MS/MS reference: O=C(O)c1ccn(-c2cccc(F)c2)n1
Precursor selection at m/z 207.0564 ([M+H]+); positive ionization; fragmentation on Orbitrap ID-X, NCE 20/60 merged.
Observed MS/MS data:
<5%	75.023 [C6H3+] 113.039 123.035
5-30%	107.029 114.034 152.050 160.043 [C9H5FN2+] 189.046 [C10H6FN2O+]
>30%	134.040 207.056 [C10H8FN2O2+]
